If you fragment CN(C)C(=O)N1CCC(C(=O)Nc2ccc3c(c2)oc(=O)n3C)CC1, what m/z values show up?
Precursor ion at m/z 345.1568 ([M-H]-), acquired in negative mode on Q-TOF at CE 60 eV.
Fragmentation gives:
148.028 1.000 (C7H4N2O2-)
175.016 0.428 (C8H3N2O3-)
186.056 0.071
CCS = 203.7
